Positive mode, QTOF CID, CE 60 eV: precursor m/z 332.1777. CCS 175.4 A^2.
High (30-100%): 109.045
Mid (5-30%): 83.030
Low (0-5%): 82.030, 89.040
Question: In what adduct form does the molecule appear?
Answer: [M+H]+
Question: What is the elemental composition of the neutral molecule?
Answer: C18H22FN3O2
Question: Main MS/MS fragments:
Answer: 109.045 C7H6F+
Question: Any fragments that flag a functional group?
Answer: 109.045 = fluorobenzyl
Question: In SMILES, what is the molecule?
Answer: Cc1noc(C)c1C(=O)N1CCCN(Cc2ccc(F)cc2)CC1
